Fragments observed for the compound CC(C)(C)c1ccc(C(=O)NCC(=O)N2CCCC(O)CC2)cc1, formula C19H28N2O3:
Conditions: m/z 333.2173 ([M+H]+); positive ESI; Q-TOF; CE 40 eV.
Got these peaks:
98.0970 [80]
116.1076 [144]
146.0734 [58]
161.0970 [1000]
Ion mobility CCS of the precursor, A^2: 191.4
